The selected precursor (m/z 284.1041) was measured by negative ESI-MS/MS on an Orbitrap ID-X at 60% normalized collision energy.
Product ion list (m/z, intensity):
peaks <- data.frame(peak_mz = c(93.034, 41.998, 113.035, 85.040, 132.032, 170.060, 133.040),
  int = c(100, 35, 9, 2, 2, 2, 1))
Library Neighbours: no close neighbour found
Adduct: [M-H]-
Neutral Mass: 285.1113
Candidate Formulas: C15H15N3O3 (+0.1 ppm), C12H19ClF3NO (+2.3 ppm), C10H18F3N3OS (-3.1 ppm), C9H21Cl2N5O (-3.3 ppm), C12H16FN3O4 (-3.9 ppm); 14 CHNOPSFCl formulas within 5 ppm
Formula: C15H15N3O3
Groups: amide, benzene ring, pyridine
Smiles: N(C)C(=O)CNC(=O)c1ccnc(Oc2ccccc2)c1
